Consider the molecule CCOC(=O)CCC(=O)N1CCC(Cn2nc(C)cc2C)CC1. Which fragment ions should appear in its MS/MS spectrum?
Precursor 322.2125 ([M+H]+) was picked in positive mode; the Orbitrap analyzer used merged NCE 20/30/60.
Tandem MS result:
**abundant, 30-100%** 98.0962 [C6H12N+], 276.1707 [C15H22N3O2+], 322.2123 [C17H28N3O3+]
**less abundant, 5-30%** 73.0281 [C3H5O2+], 79.0539 [C6H7+], 81.0696 [C6H9+], 97.0758 [C5H9N2+], 101.0231 [C4H5O3+], 109.0758 [C6H9N2+], 177.1387 [C11H17N2+]
**low abundance, 0-5%** 55.0176 [C3H3O+], 100.0391 [C4H6NO2+], 129.0545 [C6H9O3+], 152.1070 [C9H14NO+], 180.1020 [C10H14NO2+], 194.1652 [C11H20N3+]
